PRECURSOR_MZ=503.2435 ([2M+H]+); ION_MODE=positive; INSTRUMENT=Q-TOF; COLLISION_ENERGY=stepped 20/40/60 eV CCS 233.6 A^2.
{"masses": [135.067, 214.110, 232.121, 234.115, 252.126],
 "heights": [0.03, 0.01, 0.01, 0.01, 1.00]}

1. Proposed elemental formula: C11H14FN5O
2. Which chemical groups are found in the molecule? alcohol, pyrrolidine
3. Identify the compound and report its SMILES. c1cc(N2CC(F)CC2CO)nn2c(C)nnc12
